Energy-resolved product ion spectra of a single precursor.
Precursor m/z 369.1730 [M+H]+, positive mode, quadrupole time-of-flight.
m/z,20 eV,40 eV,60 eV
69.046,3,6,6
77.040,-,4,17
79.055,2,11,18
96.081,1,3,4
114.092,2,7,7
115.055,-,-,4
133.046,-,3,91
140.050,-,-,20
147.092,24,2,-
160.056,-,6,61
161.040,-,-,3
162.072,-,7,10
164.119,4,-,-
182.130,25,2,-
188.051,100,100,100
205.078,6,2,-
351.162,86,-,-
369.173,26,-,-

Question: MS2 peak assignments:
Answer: 351.162 C20H20FN4O+, 188.051 C11H7FNO+, 160.056 C10H7FN+
Question: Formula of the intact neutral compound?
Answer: C20H21FN4O2
Question: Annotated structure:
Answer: O=C(NC1CC(Cn2cccn2)CC1O)c1c[nH]cc1-c1ccccc1F
